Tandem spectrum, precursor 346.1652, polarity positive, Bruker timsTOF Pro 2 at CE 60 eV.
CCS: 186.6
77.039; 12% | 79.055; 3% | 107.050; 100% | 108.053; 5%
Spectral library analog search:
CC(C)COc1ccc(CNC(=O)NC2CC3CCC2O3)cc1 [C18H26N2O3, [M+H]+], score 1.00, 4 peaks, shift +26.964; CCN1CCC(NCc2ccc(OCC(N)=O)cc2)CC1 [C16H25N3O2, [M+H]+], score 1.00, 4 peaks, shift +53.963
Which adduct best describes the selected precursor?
[M+H]+
neutral_monoisotopic_mass:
345.1576
Which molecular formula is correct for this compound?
C19H23NO5
Diagnostic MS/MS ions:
107.050 = hydroxybenzyl, 77.039 = phenyl
Compound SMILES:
Cc1ccc(C2COCCN2Cc2ccc(OC(C)C(=O)O)cc2)o1
